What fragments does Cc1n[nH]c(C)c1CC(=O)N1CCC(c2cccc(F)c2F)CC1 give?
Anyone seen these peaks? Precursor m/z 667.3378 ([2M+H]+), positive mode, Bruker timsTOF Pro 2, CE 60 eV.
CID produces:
strong (>30%): 334.173 [C18H22F2N3O+]
medium (5-30%): 109.077 [C6H9N2+] 198.109 [C11H14F2N+]
weak (<5%): 137.071 [C7H9N2O+]
